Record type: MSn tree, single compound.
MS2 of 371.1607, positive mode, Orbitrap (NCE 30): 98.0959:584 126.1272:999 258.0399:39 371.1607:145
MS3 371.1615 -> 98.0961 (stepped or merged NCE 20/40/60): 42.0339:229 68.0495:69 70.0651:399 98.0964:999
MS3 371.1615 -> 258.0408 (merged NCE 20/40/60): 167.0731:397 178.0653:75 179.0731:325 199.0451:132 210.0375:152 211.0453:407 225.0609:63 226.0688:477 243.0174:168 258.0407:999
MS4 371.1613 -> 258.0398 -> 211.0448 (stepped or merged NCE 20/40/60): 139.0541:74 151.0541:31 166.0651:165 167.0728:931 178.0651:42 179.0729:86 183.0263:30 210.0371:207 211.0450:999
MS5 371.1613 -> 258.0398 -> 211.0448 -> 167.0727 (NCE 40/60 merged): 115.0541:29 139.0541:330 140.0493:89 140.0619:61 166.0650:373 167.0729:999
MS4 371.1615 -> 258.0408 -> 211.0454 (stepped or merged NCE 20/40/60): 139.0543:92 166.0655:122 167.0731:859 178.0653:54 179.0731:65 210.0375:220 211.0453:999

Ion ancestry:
C21H27N2S2+ -(C15H15NS2)-> C6H12N+
C21H27N2S2+ -(C7H15N)-> C14H12NS2+ -(CH3S)-> C13H9NS+ -(CS)-> C12H9N+
{"adduct": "[M+H]+", "formula": "C21H26N2S2", "class": "Organoheterocyclic compounds > Benzothiazines > Phenothiazines", "smiles": "CSc1ccc2c(c1)N(CCC1CCCCN1C)c1ccccc1S2", "name": "thioridazine"}
